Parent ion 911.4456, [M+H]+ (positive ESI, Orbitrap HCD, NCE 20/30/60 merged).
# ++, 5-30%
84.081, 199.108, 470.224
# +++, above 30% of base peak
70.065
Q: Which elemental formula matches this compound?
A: C39H62N10O15
Q: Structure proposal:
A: C(=O)(NC(CCC(N)=O)C(=O)O)C(CCC(=O)O)NC(=O)C1CCCN1C(=O)C1CCCN1C(=O)C(CO)NC(=O)C(CO)NC(=O)C1CCCN1C(=O)C(CCCCN)NC(C)=O
